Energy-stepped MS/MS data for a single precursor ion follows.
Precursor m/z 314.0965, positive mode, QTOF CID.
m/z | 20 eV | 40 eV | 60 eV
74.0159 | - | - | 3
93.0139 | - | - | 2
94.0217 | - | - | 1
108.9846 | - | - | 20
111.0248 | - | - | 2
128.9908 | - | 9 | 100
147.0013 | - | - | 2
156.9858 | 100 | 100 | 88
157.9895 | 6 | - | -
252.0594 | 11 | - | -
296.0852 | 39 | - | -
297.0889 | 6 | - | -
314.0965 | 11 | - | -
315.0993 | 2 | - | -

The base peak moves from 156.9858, C7H3ClFO+, at the lowest energy to 128.9908, C6H3ClF+, at the highest.
Question: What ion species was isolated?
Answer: [M+H]+
Question: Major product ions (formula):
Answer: 296.0852 C15H16ClFNO2+; 252.0594 C13H12ClFNO+; 156.9858 C7H3ClFO+; 128.9908 C6H3ClF+
Question: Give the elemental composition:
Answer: C15H17ClFNO3
Question: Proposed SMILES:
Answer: O=C(O)CCC1CCCN(C(=O)c2cc(Cl)ccc2F)C1
